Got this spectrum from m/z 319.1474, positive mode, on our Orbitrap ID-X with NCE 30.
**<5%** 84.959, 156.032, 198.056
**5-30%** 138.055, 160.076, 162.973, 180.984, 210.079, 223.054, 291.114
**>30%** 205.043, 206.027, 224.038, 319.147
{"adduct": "[M+H]+", "formula": "C17H22N2O2S", "groups": "amide, pyridine, thiophene", "smiles": "Cc1sc2ccn(C)c(=O)c2c1C(=O)NC1CCCCCC1", "name": "N-CYCLOHEPTYL-2,5-DIMETHYL-4-OXO-4H,5H-THIENO[3,2-C]PYRIDINE-3-CARBOXAMIDE"}
